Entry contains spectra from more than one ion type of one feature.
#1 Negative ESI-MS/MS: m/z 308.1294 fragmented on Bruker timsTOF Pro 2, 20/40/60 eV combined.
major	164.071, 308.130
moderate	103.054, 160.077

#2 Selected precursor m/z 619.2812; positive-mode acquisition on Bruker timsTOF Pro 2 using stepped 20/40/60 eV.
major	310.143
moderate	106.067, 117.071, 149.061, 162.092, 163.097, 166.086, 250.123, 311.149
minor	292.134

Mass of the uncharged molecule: 309.1367 from 308.1294 as [M-H]-, 309.1370 from 619.2812 as [2M+H]+.
{"formula": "C19H19NO3", "fragments": "from the [M-H]- precursor, 164.071 C9H10NO2-; 160.077 C10H10NO-; 103.054 C8H7-", "smiles": "O=C(O)CC(NC(=O)C1CCc2ccccc21)c1ccccc1"}
